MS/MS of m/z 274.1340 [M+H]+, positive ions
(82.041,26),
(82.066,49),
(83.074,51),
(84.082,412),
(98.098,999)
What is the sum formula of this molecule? C10H19N5O2S
SMILES: CN(C)C1CCCN(S(=O)(=O)c2cnnn2C)C1
Q: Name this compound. N,N-dimethyl-1-[(1-methyl-1H-1,2,3-triazol-5-yl)sulfonyl]piperidin-3-amine
Instrument: Bruker timsTOF Pro 2
Which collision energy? 60 eV
CCS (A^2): 158.4
